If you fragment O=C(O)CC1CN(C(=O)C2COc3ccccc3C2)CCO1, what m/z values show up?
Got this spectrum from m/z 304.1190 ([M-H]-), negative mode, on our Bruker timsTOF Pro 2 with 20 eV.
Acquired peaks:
100.077|12
133.067|26
144.067|40
154.089|3
159.046|62
177.056|45
220.098|16
260.130|35
286.107|2
304.119|100
CCS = 173.5
